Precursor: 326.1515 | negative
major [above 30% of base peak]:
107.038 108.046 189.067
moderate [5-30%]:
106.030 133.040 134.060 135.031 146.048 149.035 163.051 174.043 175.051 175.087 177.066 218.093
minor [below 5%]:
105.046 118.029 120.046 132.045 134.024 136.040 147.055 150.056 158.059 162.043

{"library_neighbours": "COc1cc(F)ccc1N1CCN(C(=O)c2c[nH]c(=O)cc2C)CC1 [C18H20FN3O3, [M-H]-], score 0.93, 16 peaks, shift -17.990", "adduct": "[M-H]-", "neutral_mass": "327.1583", "formula": "C18H21N3O3", "smiles": "c1[nH]c(=O)cc(C)c1C(=O)N1CCN(c2ccccc2OC)CC1", "instrument": "Bruker timsTOF Pro 2", "collision_energy": "60 eV", "ccs": "188.4"}
